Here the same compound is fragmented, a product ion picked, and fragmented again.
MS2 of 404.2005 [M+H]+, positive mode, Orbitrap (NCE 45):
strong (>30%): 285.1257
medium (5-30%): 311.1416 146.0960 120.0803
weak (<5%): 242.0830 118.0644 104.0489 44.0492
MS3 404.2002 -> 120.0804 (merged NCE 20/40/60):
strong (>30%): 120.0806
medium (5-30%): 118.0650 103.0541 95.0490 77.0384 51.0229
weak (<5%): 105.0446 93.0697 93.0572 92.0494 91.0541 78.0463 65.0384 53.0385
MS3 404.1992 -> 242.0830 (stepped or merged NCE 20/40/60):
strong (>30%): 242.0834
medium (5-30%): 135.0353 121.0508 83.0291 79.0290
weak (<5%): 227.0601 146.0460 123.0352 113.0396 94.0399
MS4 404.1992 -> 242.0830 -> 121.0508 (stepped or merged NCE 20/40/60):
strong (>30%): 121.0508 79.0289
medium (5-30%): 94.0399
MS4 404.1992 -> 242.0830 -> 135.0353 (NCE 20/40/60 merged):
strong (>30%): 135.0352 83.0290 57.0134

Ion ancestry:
C22H23FN7+ -(C14H13FN6)-> C8H10N+
C22H23FN7+ -(C10H14N2)-> C12H9FN5+
1. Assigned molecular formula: C22H22FN7
2. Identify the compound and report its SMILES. Cn1ncc2c(N3CCN(c4ccccc4)CC3)nc(Nc3cccc(F)c3)nc21
